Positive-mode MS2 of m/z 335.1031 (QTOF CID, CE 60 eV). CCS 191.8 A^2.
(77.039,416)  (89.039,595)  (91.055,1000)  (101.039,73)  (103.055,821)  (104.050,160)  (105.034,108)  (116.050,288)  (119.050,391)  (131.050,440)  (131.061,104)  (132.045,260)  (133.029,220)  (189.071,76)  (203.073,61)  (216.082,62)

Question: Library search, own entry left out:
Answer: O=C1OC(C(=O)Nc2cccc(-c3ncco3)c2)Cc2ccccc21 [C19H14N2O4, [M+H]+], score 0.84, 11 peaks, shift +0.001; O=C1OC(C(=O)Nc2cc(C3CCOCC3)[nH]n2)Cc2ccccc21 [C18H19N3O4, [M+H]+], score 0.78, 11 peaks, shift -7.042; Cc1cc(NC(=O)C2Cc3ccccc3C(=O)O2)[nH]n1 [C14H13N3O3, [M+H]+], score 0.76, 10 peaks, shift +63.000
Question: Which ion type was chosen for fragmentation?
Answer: [M+H]+
Question: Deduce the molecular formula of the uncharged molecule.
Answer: C19H14N2O4
Question: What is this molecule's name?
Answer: N-[3-(1,3-oxazol-5-yl)phenyl]-1-oxo-3,4-dihydro-1H-2-benzopyran-3-carboxamide
Question: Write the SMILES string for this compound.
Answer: O=C1OC(C(=O)Nc2cccc(-c3cnco3)c2)Cc2ccccc21
